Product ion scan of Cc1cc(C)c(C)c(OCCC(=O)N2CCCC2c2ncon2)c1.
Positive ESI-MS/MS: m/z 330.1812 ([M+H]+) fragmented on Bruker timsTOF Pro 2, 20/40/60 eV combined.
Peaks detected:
#,m/z,相対強度 [%],帰属
1,70.065,63,C4H8N+
2,91.055,16,C7H7+
3,119.086,59,C9H11+
4,140.082,82,C6H10N3O+
5,149.097,49,C10H13O+
6,191.107,53,C12H15O2+
7,194.093,100,C9H12N3O2+
8,330.182,53,C18H24N3O3+
